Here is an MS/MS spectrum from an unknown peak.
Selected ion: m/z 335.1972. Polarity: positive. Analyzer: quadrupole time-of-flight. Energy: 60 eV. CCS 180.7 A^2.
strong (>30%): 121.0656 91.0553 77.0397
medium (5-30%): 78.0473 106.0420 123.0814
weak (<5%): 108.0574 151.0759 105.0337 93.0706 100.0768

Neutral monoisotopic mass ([M+H]+): 335.1972 - 1.0073 = 334.1899 Da
Accurate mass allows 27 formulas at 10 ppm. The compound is C18H26N2O4 (+2.0 ppm, 7 rings plus double bonds).
Sub-formulas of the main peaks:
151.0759 C9H11O2+, loss of C9H16N2O2
123.0814 C8H11O+, loss of C10H16N2O3
121.0656 C8H9O+, loss of C10H18N2O3
108.0574 C7H8O+, loss of C11H19N2O3
106.0420 C7H6O+, loss of C11H21N2O3
91.0553 C7H7+, loss of C11H20N2O4; benzyl/tropylium
78.0473 C6H6+, loss of C12H21N2O4
77.0397 C6H5+, loss of C12H22N2O4; phenyl
Suggested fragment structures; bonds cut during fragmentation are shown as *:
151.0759 *Cc1cc(OC)ccc1OC
The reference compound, COc1ccc(OC)c(CN(C(=O)C2CN(C)CCO2)C2CC2)c1, has the formula C18H26N2O4.
